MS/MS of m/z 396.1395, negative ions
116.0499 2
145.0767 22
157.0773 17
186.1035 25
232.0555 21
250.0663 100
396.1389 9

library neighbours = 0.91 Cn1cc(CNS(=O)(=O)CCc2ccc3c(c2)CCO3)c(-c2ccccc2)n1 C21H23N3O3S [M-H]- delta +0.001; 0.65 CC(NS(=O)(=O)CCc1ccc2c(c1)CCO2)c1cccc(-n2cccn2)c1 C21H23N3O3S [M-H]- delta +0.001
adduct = [M-H]-
candidate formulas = C21H20F5NO (+0.7 ppm), C13H25ClFN7O2S (+1.2 ppm), C21H23N3O3S (+1.9 ppm), C11H24FN9O2S2 (-2.7 ppm), C22H24NO4P (+6.2 ppm); 117 CHNOPSFCl formulas within 10 ppm
formula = C21H23N3O3S
fragments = 232.0555 C11H10N3OS-, 186.1035 C11H12N3-, 157.0773 C10H9N2-, 145.0767 C9H9N2-
smiles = Cc1nn(-c2ccccc2)cc1CNS(=O)(=O)CCc1ccc2c(c1)CCO2
instrument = Bruker timsTOF Pro 2
collision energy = 20/40/60 eV combined
ccs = 199.2
